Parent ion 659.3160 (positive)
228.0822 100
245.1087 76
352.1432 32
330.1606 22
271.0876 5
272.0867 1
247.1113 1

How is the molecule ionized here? [2M+H]+. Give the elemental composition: C18H20FN3O2. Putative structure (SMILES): c1ccc(CNC(=O)NC(C)C)cc1NC(=O)c1ccc(F)cc1. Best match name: 4-fluoro-N-[3-({[(propan-2-yl)carbamoyl]amino}methyl)phenyl]benzamide. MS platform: Bruker timsTOF Pro 2. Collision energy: 40 eV. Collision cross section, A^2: 252.6.
